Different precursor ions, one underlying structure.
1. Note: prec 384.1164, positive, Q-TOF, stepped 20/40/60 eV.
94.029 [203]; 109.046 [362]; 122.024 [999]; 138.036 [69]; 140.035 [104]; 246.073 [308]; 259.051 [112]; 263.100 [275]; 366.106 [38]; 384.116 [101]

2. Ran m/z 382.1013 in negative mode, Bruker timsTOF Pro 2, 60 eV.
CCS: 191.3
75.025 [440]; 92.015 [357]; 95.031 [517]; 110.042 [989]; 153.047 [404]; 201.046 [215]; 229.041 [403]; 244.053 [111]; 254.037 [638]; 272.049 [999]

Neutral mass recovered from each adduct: 383.1091 from 384.1164 as [M+H]+, 383.1086 from 382.1013 as [M-H]-.
{"formula": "C20H15F2N3O3", "fragments": "from the [M-H]- precursor, 272.049 C13H7FN3O3-; 254.037 C13H5FN3O2-; 244.053 C12H7FN3O2-; 153.047 C7H6FN2O-; 110.042 C6H5FN-", "smiles": "NC(=O)c1ccc(NC(=O)c2cccnc2OCc2ccccc2F)cc1F"}
